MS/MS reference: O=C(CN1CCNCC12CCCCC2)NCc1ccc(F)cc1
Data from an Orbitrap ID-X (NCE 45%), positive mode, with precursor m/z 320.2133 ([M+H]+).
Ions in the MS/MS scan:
strong (>30%): 109.0444 95.0851
medium (5-30%): 72.0440 138.1273 44.0493 209.1083 167.1540 110.0960 138.0709 73.0756 67.0539
weak (<5%): 112.1117 58.0648 93.0694 183.0924 71.0600
